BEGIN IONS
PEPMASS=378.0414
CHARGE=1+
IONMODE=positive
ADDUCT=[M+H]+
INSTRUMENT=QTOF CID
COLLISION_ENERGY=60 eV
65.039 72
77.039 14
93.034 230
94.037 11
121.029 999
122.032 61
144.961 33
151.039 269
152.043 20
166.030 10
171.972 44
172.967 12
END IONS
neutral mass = 377.0334
fragments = 151.039 C8H7O3+; 121.029 C7H5O2+; 93.034 C6H5O+
formula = C17H13Cl2N3O3
groups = amide; benzene ring; furan; pyrazole; aryl chloride
smiles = O=C(Nc1cnn(-c2ccc(Cl)cc2Cl)c1)c1occ2c1CCOC2
